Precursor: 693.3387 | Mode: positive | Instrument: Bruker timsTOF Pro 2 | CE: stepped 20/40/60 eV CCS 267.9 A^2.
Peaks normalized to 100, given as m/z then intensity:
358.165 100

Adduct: [2M+Na]+. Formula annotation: C19H21N5O.
